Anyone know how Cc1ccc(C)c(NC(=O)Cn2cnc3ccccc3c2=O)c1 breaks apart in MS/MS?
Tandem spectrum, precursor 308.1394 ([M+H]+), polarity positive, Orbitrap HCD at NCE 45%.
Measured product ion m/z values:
- Large (30-100%): 147.0549 [C8H7N2O+] 134.0960 [C9H12N+]
- Medium (5-30%): 162.0910 [C10H12NO+] 159.0549 [C9H7N2O+] 107.0851 [C8H11+]
- Small (0-5%): 132.0804 [C9H10N+] 129.0443 [C8H5N2+] 119.0851 117.0694
